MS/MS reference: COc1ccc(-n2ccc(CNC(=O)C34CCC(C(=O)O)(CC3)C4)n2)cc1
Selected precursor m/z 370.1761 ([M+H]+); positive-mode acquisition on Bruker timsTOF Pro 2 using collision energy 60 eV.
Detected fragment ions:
(187.0871, 999) C11H11N2O+
(156.0686, 976) C10H8N2+
(93.0701, 729) C7H9+
(144.0680, 603) C9H8N2+
(172.0633, 598) C10H8N2O+
(143.0609, 566) C9H7N2+
(171.0560, 529) C10H7N2O+
(129.0577, 453)
(132.0448, 433)
(117.0578, 383) C8H7N+
(77.0385, 380) C6H5+
(145.0527, 375) C9H7NO+
(155.0609, 338) C10H7N2+
(160.0760, 321) C10H10NO+
(91.0545, 269) C7H7+
(134.0604, 214) C8H8NO+
CCS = 196.2
